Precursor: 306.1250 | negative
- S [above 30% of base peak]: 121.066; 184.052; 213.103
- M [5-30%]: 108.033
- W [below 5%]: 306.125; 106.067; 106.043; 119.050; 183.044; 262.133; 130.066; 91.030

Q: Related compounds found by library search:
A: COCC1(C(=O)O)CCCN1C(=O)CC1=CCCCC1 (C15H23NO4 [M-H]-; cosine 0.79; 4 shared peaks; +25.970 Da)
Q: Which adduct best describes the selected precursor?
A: [M-H]-
Q: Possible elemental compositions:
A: C11H22F4NO2P (-0.5 ppm), C18H17N3O2 (+0.7 ppm), C15H21ClF3N (+2.7 ppm), C11H22N3O5P (+8.4 ppm); 30 CHNOPSFCl formulas within 10 ppm
Q: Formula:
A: C18H17N3O2
Q: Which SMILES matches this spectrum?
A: Cc1cccc(Oc2ncccc2NC(=O)c2ccc[nH]2)c1C
Q: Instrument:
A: Bruker timsTOF Pro 2
Q: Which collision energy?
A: stepped 20/40/60 eV
Q: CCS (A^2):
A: 176.0
